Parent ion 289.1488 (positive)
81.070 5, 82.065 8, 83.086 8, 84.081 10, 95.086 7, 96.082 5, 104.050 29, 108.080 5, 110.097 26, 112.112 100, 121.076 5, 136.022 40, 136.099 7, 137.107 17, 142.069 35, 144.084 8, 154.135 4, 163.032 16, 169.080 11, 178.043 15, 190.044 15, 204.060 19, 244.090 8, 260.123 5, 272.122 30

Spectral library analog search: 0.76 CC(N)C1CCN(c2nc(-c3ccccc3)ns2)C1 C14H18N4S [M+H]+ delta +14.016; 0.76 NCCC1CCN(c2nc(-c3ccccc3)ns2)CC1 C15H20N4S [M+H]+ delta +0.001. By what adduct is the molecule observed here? [M+H]+. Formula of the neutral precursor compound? C15H20N4S. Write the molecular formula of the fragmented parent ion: C15H21N4S+. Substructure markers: 84.081 = tetrahydropyridinium (piperidine type). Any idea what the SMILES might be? NCCC1CCCN(c2nc(-c3ccccc3)ns2)C1. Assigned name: 2-[1-(3-phenyl-1,2,4-thiadiazol-5-yl)piperidin-3-yl]ethan-1-amine. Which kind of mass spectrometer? Bruker timsTOF Pro 2. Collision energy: 40 eV. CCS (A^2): 164.8.
